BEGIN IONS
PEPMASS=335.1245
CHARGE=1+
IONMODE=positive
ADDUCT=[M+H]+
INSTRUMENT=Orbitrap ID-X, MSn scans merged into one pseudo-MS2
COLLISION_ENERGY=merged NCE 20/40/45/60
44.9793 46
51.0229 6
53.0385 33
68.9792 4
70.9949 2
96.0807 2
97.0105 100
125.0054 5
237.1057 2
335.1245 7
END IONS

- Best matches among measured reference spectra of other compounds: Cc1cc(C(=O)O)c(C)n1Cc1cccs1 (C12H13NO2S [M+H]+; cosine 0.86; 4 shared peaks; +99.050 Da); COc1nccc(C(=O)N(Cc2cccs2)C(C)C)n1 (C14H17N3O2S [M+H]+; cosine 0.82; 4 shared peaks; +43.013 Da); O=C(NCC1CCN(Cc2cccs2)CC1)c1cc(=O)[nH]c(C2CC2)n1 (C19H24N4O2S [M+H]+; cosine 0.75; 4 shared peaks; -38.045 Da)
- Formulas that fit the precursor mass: C17H22N2OS2 (-0.4 ppm), C9H15F5N6O2 (-1.3 ppm), C10H20F2N2O8 (-4.6 ppm); 39 CHNOPSFCl formulas within 5 ppm
- What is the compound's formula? C17H22N2OS2
- Calc. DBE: 8
- Substructures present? amide; tertiary amine; piperidine; thiophene
- Which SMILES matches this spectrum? Cc1csc(C(=O)NCC2CCN(Cc3ccsc3)CC2)c1
